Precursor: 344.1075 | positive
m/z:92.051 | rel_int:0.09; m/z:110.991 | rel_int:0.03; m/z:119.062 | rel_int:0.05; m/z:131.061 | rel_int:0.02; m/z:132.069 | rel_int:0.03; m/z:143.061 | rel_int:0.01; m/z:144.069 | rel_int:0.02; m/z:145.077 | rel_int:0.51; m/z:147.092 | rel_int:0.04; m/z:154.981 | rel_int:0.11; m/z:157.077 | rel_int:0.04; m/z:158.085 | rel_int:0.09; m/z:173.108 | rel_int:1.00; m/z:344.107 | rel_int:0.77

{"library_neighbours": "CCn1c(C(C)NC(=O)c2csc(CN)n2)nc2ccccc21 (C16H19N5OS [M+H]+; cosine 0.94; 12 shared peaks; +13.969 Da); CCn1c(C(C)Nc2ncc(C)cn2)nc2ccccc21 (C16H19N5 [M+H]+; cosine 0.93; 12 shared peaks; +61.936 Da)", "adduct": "[M+H]+", "neutral_mass": "343.0991", "candidate_formulas": "C10H17N9OS2 (+1.4 ppm), C17H17N3O3S (+3.4 ppm), C14H21ClF3NOS (+5.2 ppm); 77 CHNOPSFCl formulas within 10 ppm", "formula": "C17H17N3O3S", "smiles": "c1(C(=O)NC(C)c2nc3ccccc3n2CC)ccc(C(=O)O)s1", "instrument": "Bruker timsTOF Pro 2", "collision_energy": "20/40/60 eV combined", "ccs": "184.8"}
